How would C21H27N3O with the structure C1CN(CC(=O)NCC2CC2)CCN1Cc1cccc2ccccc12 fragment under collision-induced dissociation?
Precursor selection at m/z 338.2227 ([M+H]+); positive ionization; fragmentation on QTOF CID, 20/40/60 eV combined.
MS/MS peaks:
# intense [over 30%]
141.070
# moderate [5 to 30%]
115.055 196.145 338.223
# faint [up to 5%]
97.076
